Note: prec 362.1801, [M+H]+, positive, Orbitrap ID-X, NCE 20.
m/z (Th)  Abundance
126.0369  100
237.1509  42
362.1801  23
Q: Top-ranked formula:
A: C18H24FN5S
Q: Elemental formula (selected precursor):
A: C18H25FN5S+
Q: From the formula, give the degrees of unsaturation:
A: 9
Q: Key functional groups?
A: tertiary amine; pyrrolidine; thiazole; pyrimidine; aryl fluoride
Q: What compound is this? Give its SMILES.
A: CCc1ncnc(N2CC3CN(Cc4sc(C)nc4C)CC3C2)c1F
